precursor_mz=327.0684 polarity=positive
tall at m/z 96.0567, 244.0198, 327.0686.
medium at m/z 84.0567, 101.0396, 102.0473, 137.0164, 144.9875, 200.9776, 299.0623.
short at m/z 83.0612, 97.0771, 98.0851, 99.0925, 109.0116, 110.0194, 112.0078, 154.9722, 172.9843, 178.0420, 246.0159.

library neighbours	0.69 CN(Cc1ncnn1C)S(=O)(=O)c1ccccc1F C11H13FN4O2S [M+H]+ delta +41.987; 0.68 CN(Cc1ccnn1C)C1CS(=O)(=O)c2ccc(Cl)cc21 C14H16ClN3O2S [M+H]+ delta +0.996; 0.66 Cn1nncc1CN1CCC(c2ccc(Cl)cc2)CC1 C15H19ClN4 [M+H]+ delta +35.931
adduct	[M+H]+
neutral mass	326.0604
candidate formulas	C13H15ClN4O2S (+2.1 ppm), C18H12ClFN2O (-3.4 ppm), C14H13F2N2O3P (-6.3 ppm), C10H10F4N4O4 (-8.3 ppm); 96 CHNOPSFCl formulas within 10 ppm
formula	C13H15ClN4O2S
fragments	244.0198 C10H11ClNO2S+, 200.9776 C8H6ClO2S+, 96.0567 C4H6N3+
rdbe	8
smiles	CN(Cc1cnnn1C)C1CS(=O)(=O)c2ccc(Cl)cc21
instrument	Bruker timsTOF Pro 2
collision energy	20/40/60 eV combined
ccs	165.2
